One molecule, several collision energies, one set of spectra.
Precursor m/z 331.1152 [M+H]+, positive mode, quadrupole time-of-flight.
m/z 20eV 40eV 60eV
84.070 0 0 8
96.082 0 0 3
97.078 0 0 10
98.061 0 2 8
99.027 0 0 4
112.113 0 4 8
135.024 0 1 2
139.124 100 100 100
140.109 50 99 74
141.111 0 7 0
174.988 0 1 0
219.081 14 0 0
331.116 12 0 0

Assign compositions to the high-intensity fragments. 219.081 C8H15N2O3S+, 140.109 C8H14NO+, 139.124 C8H15N2+, 97.078 C5H9N2+
Elemental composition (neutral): C14H22N2O3S2
Structure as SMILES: CCc1ccc(S(=O)(=O)NCCN2CCCCCC2=O)s1
Which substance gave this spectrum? 5-ethyl-N-[2-(2-oxoazepan-1-yl)ethyl]thiophene-2-sulfonamide
